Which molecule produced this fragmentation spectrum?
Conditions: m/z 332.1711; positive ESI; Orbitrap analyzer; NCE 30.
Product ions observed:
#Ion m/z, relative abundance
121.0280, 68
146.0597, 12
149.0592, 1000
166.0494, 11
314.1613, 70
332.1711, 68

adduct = [M+H]+
formula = C16H21N5O3
smiles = CCOc1ccc(C(=O)NCc2nc(OC)nc(N(C)C)n2)cc1
